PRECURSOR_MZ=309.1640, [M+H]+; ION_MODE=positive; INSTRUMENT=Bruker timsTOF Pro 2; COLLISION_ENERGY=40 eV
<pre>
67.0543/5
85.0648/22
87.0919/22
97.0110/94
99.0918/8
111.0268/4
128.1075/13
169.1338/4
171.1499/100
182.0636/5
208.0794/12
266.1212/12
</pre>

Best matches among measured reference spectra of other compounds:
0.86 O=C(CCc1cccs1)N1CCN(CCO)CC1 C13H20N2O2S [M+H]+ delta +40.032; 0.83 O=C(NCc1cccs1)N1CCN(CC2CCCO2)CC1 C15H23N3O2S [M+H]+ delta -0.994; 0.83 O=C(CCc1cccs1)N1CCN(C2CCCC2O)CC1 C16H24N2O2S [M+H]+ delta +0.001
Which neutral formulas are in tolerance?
C9H24N8S2 (+0.6 ppm), C16H24N2O2S (+2.8 ppm), C15H29ClO2S (-3.1 ppm), C14H26FO4P (+4.7 ppm), C11H22F2N6S (-8.9 ppm); 26 CHNOPSFCl formulas within 10 ppm
Which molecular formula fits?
C16H24N2O2S
Substructure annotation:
amide; tertiary amine; piperazine; thiophene
Top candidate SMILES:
O=C(CCc1cccs1)N1CCN(CC2CCCO2)CC1
Putative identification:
1-{4-[(oxolan-2-yl)methyl]piperazin-1-yl}-3-(thiophen-2-yl)propan-1-one
